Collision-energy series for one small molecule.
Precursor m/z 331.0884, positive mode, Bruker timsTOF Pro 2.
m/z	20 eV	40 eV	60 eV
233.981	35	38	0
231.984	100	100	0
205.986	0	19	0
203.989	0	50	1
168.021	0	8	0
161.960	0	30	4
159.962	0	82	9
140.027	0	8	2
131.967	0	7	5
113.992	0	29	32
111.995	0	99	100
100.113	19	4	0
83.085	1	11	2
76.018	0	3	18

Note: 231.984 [C8H7ClNO3S+] is the top peak at low CE, replaced by 111.995 [C5H3ClN+] once the energy is high.
1. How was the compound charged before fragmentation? [M+H]+
2. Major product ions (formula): 231.984 C8H7ClNO3S+, 203.989 C7H7ClNO2S+, 159.962 C5H3ClNOS+, 111.995 C5H3ClN+, 100.113 C6H14N+, 83.085 C6H11+, 76.018 C5H2N+
3. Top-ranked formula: C14H19ClN2O3S
4. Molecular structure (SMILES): CC(C(=O)NC1CCCCC1)S(=O)(=O)c1ncccc1Cl
